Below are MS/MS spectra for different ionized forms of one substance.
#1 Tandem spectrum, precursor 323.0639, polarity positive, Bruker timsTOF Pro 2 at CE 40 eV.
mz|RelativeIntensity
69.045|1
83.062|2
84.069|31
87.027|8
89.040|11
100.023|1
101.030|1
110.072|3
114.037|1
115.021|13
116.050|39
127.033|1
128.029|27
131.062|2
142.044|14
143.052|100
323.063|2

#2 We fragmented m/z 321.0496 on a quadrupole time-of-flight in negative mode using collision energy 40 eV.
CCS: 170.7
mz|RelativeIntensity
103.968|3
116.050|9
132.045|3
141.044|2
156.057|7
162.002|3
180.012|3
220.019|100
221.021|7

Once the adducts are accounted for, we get 322.0566 from 323.0639 as [M+H]+, 322.0569 from 321.0496 as [M-H]-.
{"formula": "C13H14N4O2S2", "fragments": "from the [M-H]- precursor, 162.002 C8H4NOS-; 116.050 C8H6N-", "smiles": "Cc1ccc(C#N)cc1S(=O)(=O)Nc1nnc(C(C)C)s1"}
